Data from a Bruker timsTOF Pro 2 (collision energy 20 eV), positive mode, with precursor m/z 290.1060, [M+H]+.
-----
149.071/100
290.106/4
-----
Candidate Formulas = C7H18Cl2FN7 (+0.9 ppm), C15H16ClN3O (+1.8 ppm), C11H22Cl2FNO2 (-8.4 ppm); 37 CHNOPSFCl formulas within 10 ppm
Formula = C15H16ClN3O
Precursor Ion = C15H17ClN3O+
Groups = amide, benzene ring, pyrazole, aryl chloride
Smiles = C1CCc2n[nH]c(C(=O)Nc3ccc(C)c(Cl)c3)c2C1
